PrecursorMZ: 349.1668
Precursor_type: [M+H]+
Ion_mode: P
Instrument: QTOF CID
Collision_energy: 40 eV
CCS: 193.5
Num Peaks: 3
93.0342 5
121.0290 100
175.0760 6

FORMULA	C20H20N4O2
SMILES	Cc1n[nH]c(-c2ccccc2NC(=O)c2ccc(OCC3CC3)cc2)n1
NAME	4-(cyclopropylmethoxy)-N-[2-(3-methyl-1H-1,2,4-triazol-5-yl)phenyl]benzamide
